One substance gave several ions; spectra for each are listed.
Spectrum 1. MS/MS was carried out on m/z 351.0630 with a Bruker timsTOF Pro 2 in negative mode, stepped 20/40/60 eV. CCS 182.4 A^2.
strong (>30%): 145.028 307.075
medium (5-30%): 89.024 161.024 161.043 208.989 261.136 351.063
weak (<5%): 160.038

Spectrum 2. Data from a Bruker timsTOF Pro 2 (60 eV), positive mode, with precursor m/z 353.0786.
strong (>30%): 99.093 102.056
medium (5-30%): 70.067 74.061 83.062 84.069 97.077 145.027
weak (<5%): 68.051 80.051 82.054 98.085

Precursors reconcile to 352.0703 from 351.0630 as [M-H]-; 352.0713 from 353.0786 as [M+H]+.
1. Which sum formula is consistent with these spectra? C13H15F3N2O4S
2. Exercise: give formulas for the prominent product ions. from the [M-H]- precursor, 307.075 C12H14F3N2O2S-; 208.989 C7H4F3O2S-; 145.028 C7H4F3-
3. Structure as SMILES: O=C(O)CN1CCN(S(=O)(=O)c2ccc(C(F)(F)F)cc2)CC1
